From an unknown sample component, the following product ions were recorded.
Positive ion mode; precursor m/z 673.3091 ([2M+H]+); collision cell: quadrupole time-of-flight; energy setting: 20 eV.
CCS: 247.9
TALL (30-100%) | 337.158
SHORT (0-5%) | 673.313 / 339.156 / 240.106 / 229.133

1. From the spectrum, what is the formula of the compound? C17H24N2O3S
2. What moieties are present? lactam; sulfone; aniline nitrogen; benzene ring
3. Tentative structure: CC(C)S(=O)(=O)Cc1cccc(NC2CCN(C3CC3)C2=O)c1
4. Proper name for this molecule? 1-cyclopropyl-3-({3-[(propane-2-sulfonyl)methyl]phenyl}amino)pyrrolidin-2-one
